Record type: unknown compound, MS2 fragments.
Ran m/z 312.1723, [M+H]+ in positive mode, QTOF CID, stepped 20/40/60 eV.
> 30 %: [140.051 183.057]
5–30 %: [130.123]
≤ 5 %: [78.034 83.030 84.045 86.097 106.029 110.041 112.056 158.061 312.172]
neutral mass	311.1645
precursor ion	C15H23FN3O3+
fragments	183.057 C8H8FN2O2+; 140.051 C7H7FNO+; 130.123 C7H16NO+; 106.029 C6H4NO+; 78.034 C5H4N+
formula	C15H22FN3O3
rdbe	6
groups	methoxy, urea, pyridine, aryl fluoride
smiles	CCC1CN(C(=O)NCc2nccc(OC)c2F)CCCO1
